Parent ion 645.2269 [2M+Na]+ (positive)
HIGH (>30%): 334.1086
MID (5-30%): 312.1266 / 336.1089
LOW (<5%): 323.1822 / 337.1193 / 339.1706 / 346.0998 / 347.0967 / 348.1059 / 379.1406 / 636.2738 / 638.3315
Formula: C15H21NO4S
Instrument: Bruker timsTOF Pro 2
Collision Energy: 20 eV
Ccs: 247.7
